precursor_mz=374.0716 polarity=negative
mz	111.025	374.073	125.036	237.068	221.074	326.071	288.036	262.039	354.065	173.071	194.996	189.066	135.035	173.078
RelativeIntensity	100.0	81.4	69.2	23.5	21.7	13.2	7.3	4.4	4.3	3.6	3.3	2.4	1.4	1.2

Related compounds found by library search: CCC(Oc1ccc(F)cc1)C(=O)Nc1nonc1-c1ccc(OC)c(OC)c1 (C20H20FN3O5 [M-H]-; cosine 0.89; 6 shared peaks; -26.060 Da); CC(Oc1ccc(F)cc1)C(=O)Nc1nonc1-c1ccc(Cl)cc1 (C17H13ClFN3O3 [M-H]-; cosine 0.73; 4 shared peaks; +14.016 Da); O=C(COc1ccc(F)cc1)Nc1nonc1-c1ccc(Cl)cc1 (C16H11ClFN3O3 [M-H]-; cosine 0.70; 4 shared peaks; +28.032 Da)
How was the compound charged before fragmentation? [M-H]-
Formulas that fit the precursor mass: C18H15ClFN3O3 (+0.7 ppm), C15H22Cl2F3NS (-3.6 ppm), C8H18ClF4N5O3S (+9.0 ppm); 138 CHNOPSFCl formulas within 10 ppm
Best-fit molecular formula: C18H15ClFN3O3
What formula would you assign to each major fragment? 354.065 C18H13ClN3O3-; 262.039 C12H9ClN3O2-; 111.025 C6H4FO-
Neutral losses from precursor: FH (hydrogen fluoride) to 354.065
Report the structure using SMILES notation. CCC(Oc1ccccc1F)C(=O)Nc1nonc1-c1ccc(Cl)cc1
Which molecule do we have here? N-[4-(4-chlorophenyl)-1,2,5-oxadiazol-3-yl]-2-(2-fluorophenoxy)butanamide
Which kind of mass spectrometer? Bruker timsTOF Pro 2
CE: 20 eV
CCS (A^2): 181.7
